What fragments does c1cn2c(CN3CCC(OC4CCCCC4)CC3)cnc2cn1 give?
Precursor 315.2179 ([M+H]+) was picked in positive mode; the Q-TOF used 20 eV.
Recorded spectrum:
strong (>30%): 132.0560 [C7H6N3+] 315.2183 [C18H27N4O+]
medium (5-30%): 114.0918 [C6H12NO+] 196.1705 [C12H22NO+]
weak (<5%): 98.0957 [C6H12N+]
Collision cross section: 187.2
